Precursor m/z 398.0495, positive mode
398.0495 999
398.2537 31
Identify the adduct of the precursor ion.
[M+H]+
Monoisotopic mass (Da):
397.0426
Which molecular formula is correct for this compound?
C19H16BrN3O2
Precursor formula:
C19H17BrN3O2+
Which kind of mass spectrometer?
Orbitrap ID-X
Which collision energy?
NCE 20
